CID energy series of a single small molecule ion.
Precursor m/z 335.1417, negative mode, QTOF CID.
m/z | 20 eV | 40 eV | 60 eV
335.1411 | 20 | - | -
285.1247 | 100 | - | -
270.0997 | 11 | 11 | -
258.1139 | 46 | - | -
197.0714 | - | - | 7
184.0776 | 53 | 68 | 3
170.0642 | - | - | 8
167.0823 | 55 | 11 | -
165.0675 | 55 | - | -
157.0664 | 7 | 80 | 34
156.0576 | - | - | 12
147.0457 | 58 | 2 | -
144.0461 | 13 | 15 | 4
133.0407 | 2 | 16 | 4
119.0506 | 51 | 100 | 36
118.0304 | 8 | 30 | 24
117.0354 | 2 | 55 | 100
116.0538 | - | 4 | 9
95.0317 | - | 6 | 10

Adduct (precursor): [M-H]-
Fragment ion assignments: 285.1247 C16H17N2O3-, 270.0997 C15H14N2O3-, 258.1139 C15H16NO3-, 167.0823 C8H11N2O2-, 165.0675 C8H9N2O2-, 133.0407 C7H5N2O-, 119.0506 C8H7O-, 118.0304 C7H4NO-
Anyone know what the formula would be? C17H21FN2O4
Resolved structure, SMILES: C(COC)N1CC(C(=O)NC2(c3ccccc3F)COC2)CC1=O
Name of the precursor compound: N-[3-(2-fluorophenyl)oxetan-3-yl]-1-(2-methoxyethyl)-5-oxopyrrolidine-3-carboxamide
